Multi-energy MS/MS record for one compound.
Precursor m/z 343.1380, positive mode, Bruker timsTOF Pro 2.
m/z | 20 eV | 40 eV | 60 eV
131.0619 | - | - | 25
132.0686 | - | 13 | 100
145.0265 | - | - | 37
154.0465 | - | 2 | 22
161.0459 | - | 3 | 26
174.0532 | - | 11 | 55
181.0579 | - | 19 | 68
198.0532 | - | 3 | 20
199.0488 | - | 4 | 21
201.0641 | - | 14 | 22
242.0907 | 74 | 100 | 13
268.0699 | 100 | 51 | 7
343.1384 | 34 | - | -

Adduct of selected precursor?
[M+H]+
Peak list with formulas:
268.0699 C12H9F3N3O+; 242.0907 C11H11F3N3+; 161.0459 C7H5N4O+; 145.0265 C7H4F3+
Neutral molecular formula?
C15H17F3N4O2
Proposed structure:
Cc1cc(NC(=O)NC(C)CO)n(-c2cccc(C(F)(F)F)c2)n1
